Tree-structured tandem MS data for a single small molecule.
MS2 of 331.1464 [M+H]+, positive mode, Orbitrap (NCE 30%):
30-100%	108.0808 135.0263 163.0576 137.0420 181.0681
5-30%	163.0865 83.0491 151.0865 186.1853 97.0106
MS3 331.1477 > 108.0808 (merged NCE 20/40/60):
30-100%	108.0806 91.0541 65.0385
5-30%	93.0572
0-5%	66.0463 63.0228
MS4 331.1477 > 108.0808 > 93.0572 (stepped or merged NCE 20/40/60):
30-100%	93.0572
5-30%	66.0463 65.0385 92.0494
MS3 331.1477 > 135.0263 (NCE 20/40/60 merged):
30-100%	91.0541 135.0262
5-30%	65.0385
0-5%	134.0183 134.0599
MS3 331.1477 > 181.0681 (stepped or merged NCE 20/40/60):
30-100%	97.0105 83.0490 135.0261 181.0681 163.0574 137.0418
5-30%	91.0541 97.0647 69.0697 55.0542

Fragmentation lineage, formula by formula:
C18H23N2O2S+ -(C11H13NO2S)-> C7H10N+ -(CH3)-> C6H7N+
C18H23N2O2S+ -(C10H16N2O2)-> C8H7S+
C18H23N2O2S+ -(C8H10N2O)-> C10H13OS+
FORMULA: C18H22N2O2S
SMILES: Cc1ccccc1NC(=O)NCC1(c2cccs2)CCOCC1
